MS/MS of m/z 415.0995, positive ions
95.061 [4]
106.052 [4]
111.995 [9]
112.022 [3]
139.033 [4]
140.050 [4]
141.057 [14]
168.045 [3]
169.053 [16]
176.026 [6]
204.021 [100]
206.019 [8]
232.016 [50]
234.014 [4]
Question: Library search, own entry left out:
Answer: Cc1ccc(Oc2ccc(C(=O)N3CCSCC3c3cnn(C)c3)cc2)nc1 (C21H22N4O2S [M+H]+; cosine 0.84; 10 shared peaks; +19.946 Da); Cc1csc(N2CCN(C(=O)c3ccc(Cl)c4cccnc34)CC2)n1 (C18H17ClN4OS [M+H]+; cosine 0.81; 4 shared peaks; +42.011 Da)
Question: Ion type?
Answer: [M+H]+
Question: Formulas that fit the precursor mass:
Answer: C28H15ClN2 (-0.4 ppm), C20H19ClN4O2S (+1.2 ppm), C16H24ClFO7S (+1.7 ppm), C11H15F4N8O3P (-4.5 ppm), C23H15ClN4O2 (+9.3 ppm); 253 CHNOPSFCl formulas within 10 ppm
Question: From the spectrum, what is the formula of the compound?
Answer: C20H19ClN4O2S
Question: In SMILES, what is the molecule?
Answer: Cn1cc(C2CSCCN2C(=O)c2ccc(Oc3ccc(Cl)cn3)cc2)cn1
Question: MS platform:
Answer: Bruker timsTOF Pro 2
Question: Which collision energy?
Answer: 60 eV
Question: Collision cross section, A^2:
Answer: 196.9
